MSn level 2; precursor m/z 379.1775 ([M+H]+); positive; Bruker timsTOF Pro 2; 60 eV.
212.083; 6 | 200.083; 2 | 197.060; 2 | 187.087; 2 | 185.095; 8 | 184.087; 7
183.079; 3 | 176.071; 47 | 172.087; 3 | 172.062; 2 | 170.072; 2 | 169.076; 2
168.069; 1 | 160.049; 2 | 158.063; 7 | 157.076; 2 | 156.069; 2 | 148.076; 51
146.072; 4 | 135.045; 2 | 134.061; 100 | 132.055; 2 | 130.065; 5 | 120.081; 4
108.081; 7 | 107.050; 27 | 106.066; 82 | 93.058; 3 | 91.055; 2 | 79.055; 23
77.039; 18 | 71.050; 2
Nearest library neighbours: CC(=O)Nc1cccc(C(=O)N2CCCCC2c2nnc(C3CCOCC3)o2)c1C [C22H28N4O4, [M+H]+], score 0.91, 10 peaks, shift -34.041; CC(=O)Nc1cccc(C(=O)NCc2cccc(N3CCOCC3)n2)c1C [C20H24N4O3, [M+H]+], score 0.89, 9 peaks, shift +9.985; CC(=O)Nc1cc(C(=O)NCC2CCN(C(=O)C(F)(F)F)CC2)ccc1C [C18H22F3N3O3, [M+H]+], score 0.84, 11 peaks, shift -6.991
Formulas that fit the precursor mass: C18H23FN4O4 (-0.3 ppm), C21H22N4O3 (+2.7 ppm), C16H23ClN8O (+5.0 ppm); 85 CHNOPSFCl formulas within 10 ppm
Which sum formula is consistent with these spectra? C21H22N4O3
Key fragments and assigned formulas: 176.071 C10H10NO2+; 148.076 C9H10NO+; 134.061 C8H8NO+; 106.066 C7H8N+; 77.039 C6H5+
Any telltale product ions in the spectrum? 77.039 = phenyl
What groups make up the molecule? amide, benzene ring, imidazole
Connectivity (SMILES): C1(c2nc3cc(NC(=O)c4cccc(NC(C)=O)c4C)ccc3[nH]2)CCCO1
